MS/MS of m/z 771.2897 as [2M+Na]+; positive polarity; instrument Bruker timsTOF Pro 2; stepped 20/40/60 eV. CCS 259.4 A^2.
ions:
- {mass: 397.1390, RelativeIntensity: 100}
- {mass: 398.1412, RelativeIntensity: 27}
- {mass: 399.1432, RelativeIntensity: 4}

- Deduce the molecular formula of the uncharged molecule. C20H18N6O2
